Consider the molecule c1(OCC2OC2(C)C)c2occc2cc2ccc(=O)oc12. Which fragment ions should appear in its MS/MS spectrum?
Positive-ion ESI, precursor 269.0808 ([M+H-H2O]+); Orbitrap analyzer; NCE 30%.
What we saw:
{"mz": 67.0541, "i": 289}; {"mz": 83.0491, "i": 61}; {"mz": 157.0284, "i": 327}; {"mz": 173.0234, "i": 470}; {"mz": 185.0234, "i": 111}; {"mz": 186.0314, "i": 60}; {"mz": 199.0392, "i": 224}; {"mz": 201.0184, "i": 1000}; {"mz": 203.0341, "i": 432}; {"mz": 227.0707, "i": 183}; {"mz": 241.0861, "i": 62}; {"mz": 269.0812, "i": 137}
